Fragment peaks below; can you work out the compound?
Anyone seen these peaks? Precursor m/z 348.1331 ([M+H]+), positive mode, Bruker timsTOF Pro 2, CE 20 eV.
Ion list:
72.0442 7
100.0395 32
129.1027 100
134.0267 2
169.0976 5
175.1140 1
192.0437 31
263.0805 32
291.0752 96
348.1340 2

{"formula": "C15H17F4N3O2", "smiles": "CN(CC(=O)NC1CC1)C(=O)CNc1ccc(F)c(C(F)(F)F)c1"}
